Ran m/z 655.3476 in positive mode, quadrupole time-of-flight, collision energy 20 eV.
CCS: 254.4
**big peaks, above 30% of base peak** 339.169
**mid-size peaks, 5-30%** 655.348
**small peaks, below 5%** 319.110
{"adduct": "[2M+Na]+", "formula": "C18H24N2O3", "fragments": "339.169 C18H24N2NaO3+"}
